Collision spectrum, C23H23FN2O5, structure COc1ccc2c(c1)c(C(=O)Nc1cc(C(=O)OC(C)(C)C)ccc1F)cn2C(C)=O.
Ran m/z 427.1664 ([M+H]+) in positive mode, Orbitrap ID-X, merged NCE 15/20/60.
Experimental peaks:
Small [below 5%] at m/z 216.0653 [C12H10NO3+].
Medium [5-30%] at m/z 133.0520, 148.0757 [C9H10NO+], 329.0937 [C17H14FN2O4+].
Large [above 30% of base peak] at m/z 174.0551 [C10H8NO2+], 371.1042 [C19H16FN2O5+].
